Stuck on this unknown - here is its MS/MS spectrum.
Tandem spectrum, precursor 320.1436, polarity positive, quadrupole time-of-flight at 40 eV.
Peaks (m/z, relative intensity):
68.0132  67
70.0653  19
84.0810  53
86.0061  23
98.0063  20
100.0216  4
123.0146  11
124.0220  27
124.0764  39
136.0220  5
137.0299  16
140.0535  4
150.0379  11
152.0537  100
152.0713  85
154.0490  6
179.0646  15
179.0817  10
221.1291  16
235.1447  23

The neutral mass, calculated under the [M+H]+ assumption, is 320.1436 - 1.0073 = 319.1363 Da.
10 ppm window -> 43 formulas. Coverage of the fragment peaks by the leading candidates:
C13H22FN3O3S -0.8 ppm, 99%
C14H26NO3PS -2.4 ppm, 87%
C16H21N3O2S +2.7 ppm, 99%
C9H18FN9OS +7.6 ppm, 93%
C13H25N3O2S2 -7.8 ppm, 85%
Rather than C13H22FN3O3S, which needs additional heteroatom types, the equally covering C16H21N3O2S is selected (+2.7 ppm, RDBE 8).
Annotated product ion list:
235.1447 C13H19N2O2+, loss of C3H3NS
152.0713 C8H10NO2+, loss of C8H12N2S
152.0537 C8H10NS+, loss of C8H12N2O2
124.0764 C7H10NO+, loss of C9H12N2OS
124.0220 C6H6NS+, loss of C10H16N2O2
98.0063 C4H4NS+, loss of C12H18N2O2
86.0061 C3H4NS+, loss of C13H18N2O2
84.0810 C5H10N+, loss of C11H12N2O2S; tetrahydropyridinium (piperidine type)
68.0132 C3H2NO+, loss of C13H20N2OS
Substructure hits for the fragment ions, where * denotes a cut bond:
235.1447 *C1CCCCN1C(=O)c1cc(C(C)CC)no1
152.0713 *C(=O)c1cc(C(C)CC)no1
152.0537 *CCCCC(*)c1nccs1
124.0764 *c1cc(C(C)CC)no1
Name: 1-[3-(butan-2-yl)-1,2-oxazole-5-carbonyl]-2-(1,3-thiazol-2-yl)piperidine; Formula: C16H21N3O2S; SMILES: CCC(C)c1cc(C(=O)N2CCCCC2c2nccs2)on1
